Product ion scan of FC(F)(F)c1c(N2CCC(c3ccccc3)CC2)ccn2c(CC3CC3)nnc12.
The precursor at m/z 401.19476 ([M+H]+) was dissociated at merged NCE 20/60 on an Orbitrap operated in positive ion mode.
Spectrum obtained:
91.05414	5
117.06982	7
149.05107	3
156.05568	3
168.03705	6
173.09520	3
176.06214	5
200.11865	3
208.05600	5
216.08132	5
222.08475	3
225.11427	8
226.12209	3
227.12987	5
229.08917	5
231.10490	3
249.09537	48
257.12044	100
277.12708	25
401.19504	90
